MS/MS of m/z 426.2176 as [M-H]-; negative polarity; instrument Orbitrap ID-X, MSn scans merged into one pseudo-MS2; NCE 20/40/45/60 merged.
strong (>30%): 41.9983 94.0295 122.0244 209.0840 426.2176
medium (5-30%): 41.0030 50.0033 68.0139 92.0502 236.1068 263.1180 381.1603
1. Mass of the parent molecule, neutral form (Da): 427.2260
2. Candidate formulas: C27H29N3O2 (-2.6 ppm), C12H30F5N9S (-3.8 ppm), C20H29N9S (-4.2 ppm); 45 CHNOPSFCl formulas within 5 ppm
3. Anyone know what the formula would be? C27H29N3O2
4. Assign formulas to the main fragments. 381.1603 C25H21N2O2-, 209.0840 C14H11NO-, 41.9983 CNO-
5. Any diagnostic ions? 41.9983 = cyanate
6. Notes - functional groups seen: amide, tertiary amine, benzene ring
7. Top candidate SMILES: Cc1ccccc1C(=O)Nc1ccc(C(=O)N2CCCC(N(C)C)c3ccccc32)cc1
8. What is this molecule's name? Mozavaptan
